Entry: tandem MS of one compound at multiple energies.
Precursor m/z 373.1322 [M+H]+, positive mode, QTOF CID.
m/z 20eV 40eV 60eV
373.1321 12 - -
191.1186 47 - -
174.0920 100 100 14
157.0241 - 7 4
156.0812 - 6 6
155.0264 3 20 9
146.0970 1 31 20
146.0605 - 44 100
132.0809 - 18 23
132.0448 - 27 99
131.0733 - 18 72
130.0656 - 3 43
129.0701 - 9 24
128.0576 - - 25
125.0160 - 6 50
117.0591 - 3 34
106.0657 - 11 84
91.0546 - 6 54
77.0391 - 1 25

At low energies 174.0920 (C11H12NO+) dominates the spectrum; 146.0605 (C9H8NO+) does so at high energies.
- Can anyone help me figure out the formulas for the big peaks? 191.1186 C11H15N2O+, 174.0920 C11H12NO+, 155.0264 C8H8ClO+, 146.0970 C10H12N+, 146.0605 C9H8NO+, 132.0809 C9H10N+, 132.0448 C8H6NO+, 131.0733 C9H9N+
- Give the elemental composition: C20H21ClN2O3
- Please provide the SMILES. COc1ccc(Cl)cc1CC(=O)NCc1cccc(NC(=O)C2CC2)c1
